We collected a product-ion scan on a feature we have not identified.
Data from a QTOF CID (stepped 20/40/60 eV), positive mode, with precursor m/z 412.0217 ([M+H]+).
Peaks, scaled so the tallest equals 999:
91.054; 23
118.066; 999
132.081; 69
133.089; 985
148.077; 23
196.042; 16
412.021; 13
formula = C17H18BrNO4S
smiles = COc1cc(S(=O)(=O)N2c3ccccc3CC2C)c(OC)cc1Br
